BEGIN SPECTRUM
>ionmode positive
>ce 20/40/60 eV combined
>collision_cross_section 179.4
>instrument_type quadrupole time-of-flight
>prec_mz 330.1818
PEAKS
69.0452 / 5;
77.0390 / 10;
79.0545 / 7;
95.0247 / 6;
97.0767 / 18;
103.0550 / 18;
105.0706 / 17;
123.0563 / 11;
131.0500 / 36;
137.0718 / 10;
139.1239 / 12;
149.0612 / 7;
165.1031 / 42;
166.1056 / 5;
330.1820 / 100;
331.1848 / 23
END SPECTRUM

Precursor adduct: [M+H]+. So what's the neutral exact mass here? 329.1739. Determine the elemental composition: C18H23N3O3. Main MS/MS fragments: 165.1031 C9H13N2O+, 131.0500 C9H7O+, 105.0706 C8H9+, 103.0550 C8H7+, 97.0767 C5H9N2+. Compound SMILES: CCn1cc(C(=O)NCCc2ccc(C(=O)O)cc2)c(C(C)C)n1.
